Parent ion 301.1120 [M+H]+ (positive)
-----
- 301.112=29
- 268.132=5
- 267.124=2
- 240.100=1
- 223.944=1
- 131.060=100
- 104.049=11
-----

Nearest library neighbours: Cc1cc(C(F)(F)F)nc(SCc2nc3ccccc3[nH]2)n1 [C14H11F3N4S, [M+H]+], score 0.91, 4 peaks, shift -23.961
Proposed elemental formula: C15H16N4OS
Which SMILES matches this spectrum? CCCc1cc(=O)nc(SCc2nc3ccccc3[nH]2)[nH]1
Instrument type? Orbitrap ID-X
CE: merged NCE 20/30/60
